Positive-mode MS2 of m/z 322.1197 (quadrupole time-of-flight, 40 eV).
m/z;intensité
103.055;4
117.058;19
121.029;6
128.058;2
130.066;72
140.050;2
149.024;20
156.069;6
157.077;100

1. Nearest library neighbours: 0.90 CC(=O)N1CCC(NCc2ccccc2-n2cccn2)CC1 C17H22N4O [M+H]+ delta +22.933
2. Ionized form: [M+H]+
3. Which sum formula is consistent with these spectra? C18H15N3O3
4. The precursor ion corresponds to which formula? C18H16N3O3+
5. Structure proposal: O=C(O)c1ccc(C(=O)NCc2ccccc2-n2cccn2)cc1
